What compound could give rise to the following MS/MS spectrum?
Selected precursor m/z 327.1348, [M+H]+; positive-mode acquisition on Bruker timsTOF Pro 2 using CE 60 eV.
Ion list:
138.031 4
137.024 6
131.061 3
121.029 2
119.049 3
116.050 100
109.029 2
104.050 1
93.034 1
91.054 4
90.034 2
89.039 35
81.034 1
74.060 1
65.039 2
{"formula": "C18H18N2O4", "smiles": "N#Cc1cccc(CNCC(O)COc2ccc3c(c2)OCO3)c1"}
